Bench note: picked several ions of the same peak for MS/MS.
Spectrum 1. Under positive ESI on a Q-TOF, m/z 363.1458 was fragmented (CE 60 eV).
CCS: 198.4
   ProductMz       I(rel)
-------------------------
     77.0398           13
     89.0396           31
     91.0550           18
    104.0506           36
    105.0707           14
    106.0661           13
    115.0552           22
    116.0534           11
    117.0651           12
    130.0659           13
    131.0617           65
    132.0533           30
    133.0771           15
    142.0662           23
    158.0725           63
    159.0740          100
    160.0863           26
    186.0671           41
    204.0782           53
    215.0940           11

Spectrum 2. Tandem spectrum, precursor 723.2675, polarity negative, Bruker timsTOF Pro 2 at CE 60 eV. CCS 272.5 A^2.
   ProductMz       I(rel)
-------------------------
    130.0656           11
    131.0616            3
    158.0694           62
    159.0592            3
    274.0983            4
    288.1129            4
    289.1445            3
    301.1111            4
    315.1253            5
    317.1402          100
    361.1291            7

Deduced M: 362.1385 from 363.1458 as [M+H]+; 362.1374 from 723.2675 as [2M-H]-.
Formula: C20H18N4O3
Fragments: from the [M+H]+ precursor, 186.0671 C10H8N3O+; 160.0863 C9H10N3+; 158.0725 C9H8N3+; 104.0506 C7H6N+; 89.0396 C7H5+
Smiles: Cc1cc(-n2cncn2)ccc1C(=O)N1Cc2ccccc2CC1C(=O)O
